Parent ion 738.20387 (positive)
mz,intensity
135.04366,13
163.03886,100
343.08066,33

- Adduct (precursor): [M+NH4]+
- Formula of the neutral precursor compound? C36H32O16
- Write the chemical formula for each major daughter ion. 343.08066 C18H15O7+; 163.03886 C9H7O3+; 135.04366 C8H7O2+
- Which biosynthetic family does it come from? Shikimates and Phenylpropanoids / Lignans
- Which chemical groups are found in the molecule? carboxylic acid, ester, phenol, benzene ring
- Identify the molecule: Sagerinic acid
- Identify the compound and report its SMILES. O=C(O)C(Cc1ccc(O)c(O)c1)OC(=O)C1C(C(=O)OC(Cc2ccc(O)c(O)c2)C(=O)O)C(c2ccc(O)c(O)c2)C1c1ccc(O)c(O)c1
- Typical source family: Lamiaceae
- Instrument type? Orbitrap ID-X
- CE: merged NCE 15/20/60
